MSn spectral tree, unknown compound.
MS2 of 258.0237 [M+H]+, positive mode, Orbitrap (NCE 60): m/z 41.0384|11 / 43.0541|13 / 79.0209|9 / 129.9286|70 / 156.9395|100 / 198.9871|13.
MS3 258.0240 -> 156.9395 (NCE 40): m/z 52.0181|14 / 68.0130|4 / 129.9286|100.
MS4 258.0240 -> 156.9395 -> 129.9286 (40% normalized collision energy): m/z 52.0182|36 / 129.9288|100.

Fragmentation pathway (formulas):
C9H13BrN3O+ -(C5H11NO)-> C4H2BrN2+ -(CHN)-> C3HBrN+
Q: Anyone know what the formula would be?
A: C9H12BrN3O
Q: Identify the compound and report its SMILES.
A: CNC(=O)c1nc(C(C)C)ncc1Br
